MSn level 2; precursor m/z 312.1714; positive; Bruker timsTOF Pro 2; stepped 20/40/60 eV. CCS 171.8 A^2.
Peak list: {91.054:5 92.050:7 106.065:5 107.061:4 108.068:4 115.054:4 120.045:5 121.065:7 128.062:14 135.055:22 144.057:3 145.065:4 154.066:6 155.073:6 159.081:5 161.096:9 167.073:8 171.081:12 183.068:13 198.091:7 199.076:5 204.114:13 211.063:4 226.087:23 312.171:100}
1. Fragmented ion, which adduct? [M+H]+
2. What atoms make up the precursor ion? C18H22N3O2+
3. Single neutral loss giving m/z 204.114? C7H8O
4. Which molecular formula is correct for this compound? C18H21N3O2
5. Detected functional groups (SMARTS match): amide; methoxy; primary amine; benzene ring; pyridine; pyrrolidine
6. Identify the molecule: 1-{4-[2-(4-methoxyphenyl)pyrrolidine-1-carbonyl]pyridin-2-yl}methanamine
7. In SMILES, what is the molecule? O(C)c1ccc(C2CCCN2C(=O)c2ccnc(CN)c2)cc1
